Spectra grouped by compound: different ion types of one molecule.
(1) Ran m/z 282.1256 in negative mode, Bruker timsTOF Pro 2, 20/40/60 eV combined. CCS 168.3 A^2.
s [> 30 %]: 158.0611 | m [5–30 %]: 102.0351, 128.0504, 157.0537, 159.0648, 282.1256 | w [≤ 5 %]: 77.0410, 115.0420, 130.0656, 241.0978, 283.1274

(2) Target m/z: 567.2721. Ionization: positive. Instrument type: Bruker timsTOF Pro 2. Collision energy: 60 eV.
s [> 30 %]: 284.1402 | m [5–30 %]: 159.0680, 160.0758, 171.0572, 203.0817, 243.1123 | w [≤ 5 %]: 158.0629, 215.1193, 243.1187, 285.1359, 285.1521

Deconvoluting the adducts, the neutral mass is 283.1329 from 282.1256 as [M-H]-; 283.1324 from 567.2721 as [2M+H]+.
Best-fit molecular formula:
C16H17N3O2
Exercise: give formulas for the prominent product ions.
from the [M-H]- precursor, 158.0611 C10H8NO-; 157.0537 C10H7NO-; 128.0504 C9H6N-
Which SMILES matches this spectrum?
CCC(CC#N)NC(=O)c1cc(=O)c2ccccc2n1C
